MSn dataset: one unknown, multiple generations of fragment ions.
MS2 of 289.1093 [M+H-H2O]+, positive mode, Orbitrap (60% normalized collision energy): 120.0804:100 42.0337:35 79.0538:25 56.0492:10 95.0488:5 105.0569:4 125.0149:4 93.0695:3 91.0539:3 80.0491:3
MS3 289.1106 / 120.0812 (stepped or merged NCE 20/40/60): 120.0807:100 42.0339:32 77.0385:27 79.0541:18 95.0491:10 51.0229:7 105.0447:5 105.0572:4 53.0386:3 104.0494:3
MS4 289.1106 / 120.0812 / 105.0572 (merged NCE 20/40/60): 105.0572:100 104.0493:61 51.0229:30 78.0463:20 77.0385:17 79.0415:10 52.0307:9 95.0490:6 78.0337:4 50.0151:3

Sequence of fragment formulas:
C16H18ClN2O+, minus C8H8ClNO gives C8H10N+, minus CH3 gives C7H7N+
1. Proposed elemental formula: C16H19ClN2O2
2. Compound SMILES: Cn1cccc1C(O)CCNC(=O)Cc1ccccc1Cl
